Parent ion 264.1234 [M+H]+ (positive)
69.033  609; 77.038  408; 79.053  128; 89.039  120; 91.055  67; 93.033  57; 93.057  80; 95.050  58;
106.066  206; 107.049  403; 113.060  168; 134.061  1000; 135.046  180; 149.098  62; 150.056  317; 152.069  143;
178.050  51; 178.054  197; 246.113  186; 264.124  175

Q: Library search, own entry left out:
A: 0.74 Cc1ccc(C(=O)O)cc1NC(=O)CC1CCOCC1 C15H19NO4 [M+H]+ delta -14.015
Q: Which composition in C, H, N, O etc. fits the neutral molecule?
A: C14H17NO4
Q: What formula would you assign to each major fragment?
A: 246.113 C14H16NO3+, 150.056 C8H8NO2+, 135.046 C8H7O2+, 134.061 C8H8NO+, 107.049 C7H7O+, 106.066 C7H8N+, 77.038 C6H5+, 69.033 C4H5O+
Q: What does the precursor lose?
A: H2O (water) to 246.113
Q: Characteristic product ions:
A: 77.038 = phenyl
Q: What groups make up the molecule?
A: carboxylic acid; amide; benzene ring
Q: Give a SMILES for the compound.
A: Cc1ccc(C(=O)O)cc1NC(=O)CC1CCOC1
Q: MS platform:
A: Bruker timsTOF Pro 2
Q: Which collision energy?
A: stepped 20/40/60 eV
Q: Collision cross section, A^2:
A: 161.5
